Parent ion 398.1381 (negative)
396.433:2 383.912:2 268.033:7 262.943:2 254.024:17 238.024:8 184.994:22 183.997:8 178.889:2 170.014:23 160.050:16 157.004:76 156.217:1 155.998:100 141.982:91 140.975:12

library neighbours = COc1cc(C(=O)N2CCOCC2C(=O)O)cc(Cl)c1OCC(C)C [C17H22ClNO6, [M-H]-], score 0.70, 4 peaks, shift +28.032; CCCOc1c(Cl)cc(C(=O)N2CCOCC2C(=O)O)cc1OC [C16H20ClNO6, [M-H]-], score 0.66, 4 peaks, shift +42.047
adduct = [M-H]-
formula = C19H26ClNO6
fragments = 170.014 C8H7ClO2-; 157.004 C7H6ClO2-; 155.998 C7H5ClO2-
smiles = C1(N(CCC(=O)O)C(=O)c2cc(Cl)c(OC(C)C)c(OC)c2)CCOCC1
instrument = Bruker timsTOF Pro 2
collision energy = 60 eV
ccs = 205.6
